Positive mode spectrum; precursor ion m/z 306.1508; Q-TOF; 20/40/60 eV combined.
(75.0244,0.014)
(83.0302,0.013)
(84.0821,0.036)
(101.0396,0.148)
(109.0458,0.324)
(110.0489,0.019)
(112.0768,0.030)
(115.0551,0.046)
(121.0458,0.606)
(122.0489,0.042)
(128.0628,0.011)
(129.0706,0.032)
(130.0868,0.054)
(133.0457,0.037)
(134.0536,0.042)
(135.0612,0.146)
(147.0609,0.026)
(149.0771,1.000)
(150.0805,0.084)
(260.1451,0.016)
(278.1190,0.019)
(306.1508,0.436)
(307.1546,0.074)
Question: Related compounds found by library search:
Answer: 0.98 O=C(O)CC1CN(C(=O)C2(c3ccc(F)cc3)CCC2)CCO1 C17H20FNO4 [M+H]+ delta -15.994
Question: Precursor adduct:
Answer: [M+H]+
Question: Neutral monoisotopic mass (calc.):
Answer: 305.1427
Question: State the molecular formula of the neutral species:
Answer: C17H20FNO3
Question: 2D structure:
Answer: CC1(C(=O)O)CCN(C(=O)C2(c3ccc(F)cc3)CCC2)C1
